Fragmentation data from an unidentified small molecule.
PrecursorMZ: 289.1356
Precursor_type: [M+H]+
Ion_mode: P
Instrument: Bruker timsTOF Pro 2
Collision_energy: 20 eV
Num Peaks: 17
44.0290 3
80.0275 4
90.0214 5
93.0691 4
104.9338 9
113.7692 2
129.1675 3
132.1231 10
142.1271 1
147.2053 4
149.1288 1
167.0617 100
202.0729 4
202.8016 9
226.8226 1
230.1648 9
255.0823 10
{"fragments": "167.0617 C8H8FN2O+, 93.0691 C7H9+, 90.0214 C5H2N2+", "formula": "C16H17FN2O2", "rdbe": "9", "smiles": "Cc1ccc(OCC(=O)N(C)c2ncccc2F)c(C)c1"}
